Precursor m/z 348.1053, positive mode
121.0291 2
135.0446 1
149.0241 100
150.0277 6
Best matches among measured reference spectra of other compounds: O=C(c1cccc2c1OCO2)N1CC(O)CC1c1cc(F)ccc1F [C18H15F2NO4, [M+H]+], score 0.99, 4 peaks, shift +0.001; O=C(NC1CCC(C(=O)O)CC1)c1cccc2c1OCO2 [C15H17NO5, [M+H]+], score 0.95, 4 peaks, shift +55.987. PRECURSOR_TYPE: [M+H]+. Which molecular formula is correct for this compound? C18H15F2NO4. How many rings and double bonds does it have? 11. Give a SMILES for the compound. O=C(c1cccc2c1OCO2)N1CC(O)CC1c1ccc(F)c(F)c1. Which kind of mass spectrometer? Bruker timsTOF Pro 2. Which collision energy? 40 eV. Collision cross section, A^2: 177.1.
